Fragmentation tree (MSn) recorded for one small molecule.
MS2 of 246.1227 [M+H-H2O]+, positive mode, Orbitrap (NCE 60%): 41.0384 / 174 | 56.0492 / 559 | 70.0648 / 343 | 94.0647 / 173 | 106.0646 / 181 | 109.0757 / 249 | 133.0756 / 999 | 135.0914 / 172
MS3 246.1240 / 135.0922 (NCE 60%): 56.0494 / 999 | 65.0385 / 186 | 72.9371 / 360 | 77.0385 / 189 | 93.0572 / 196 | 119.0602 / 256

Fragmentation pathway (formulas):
C13H16N3O2+, minus C5H5NO2 gives C8H11N2+
FORMULA: C13H17N3O3
SMILES: Cc1c(C2C(C(=O)O)CC(=O)N2C2CC2)cnn1C
